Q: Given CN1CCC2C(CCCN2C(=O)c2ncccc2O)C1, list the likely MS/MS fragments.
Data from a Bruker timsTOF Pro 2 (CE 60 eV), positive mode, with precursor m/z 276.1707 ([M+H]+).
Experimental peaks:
77.0394 <6%> 79.0550 <4%> 80.0500 <3%> 82.0659 <8%> 91.0549 <4%> 93.0706 <3%> 94.0295 <100%> 94.0655 <4%> 95.0731 <3%> 95.0858 <7%> 96.0814 <9%> 108.0815 <4%> 110.0972 <17%> 112.0402 <8%> 112.1127 <3%> 122.0245 <18%> 124.1125 <7%> 138.1288 <3%>
Collision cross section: 161.7
